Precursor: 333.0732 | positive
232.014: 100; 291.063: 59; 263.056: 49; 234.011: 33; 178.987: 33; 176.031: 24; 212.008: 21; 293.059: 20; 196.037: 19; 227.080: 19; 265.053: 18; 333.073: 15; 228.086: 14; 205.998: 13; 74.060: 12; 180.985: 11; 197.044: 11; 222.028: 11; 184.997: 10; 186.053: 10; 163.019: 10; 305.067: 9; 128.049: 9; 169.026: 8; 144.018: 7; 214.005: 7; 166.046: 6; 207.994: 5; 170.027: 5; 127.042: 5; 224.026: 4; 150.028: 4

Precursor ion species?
[M+H]+
Neutral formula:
C13H12ClF3N4O
Can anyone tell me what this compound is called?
N-({1-[2-chloro-5-(trifluoromethyl)phenyl]-1H-1,2,3-triazol-4-yl}methyl)-N-methylacetamide
Translate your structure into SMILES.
CC(=O)N(C)Cc1cn(-c2cc(C(F)(F)F)ccc2Cl)nn1
Which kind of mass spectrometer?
Bruker timsTOF Pro 2
Energy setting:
stepped 20/40/60 eV
CCS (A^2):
170.9
